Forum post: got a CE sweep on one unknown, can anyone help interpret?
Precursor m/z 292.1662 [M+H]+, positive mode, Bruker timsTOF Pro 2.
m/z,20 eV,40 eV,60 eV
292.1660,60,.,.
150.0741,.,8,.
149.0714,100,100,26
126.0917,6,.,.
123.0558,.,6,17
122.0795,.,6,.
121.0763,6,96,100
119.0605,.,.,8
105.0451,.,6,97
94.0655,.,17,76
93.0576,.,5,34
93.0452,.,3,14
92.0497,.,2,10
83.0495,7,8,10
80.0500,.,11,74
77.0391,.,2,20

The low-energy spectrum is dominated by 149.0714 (C8H9N2O+), the high-energy spectrum by 121.0763 (C7H9N2+).
Formula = C15H21N3O3
Smiles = C1(c2c(C(=O)N3CCOC4(CCOC4)C3)cnn2C)CC1
